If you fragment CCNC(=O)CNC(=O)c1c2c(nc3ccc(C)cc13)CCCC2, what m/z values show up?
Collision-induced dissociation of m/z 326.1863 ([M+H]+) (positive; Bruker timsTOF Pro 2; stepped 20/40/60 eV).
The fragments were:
168.081 <2>(C12H10N+) 169.089 <4>(C12H11N+) 180.081 <6>(C13H10N+) 181.089 <21>(C13H11N+) 194.097 <8>(C14H12N+) 195.104 <5>(C14H13N+) 196.113 <59>(C14H14N+) 197.120 <38>(C14H15N+) 224.108 <73>(C15H14NO+) 253.134 <50>(C16H17N2O+) 281.129 <6>(C17H17N2O2+) 326.187 <100>(C19H24N3O2+)
Collision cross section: 183.3
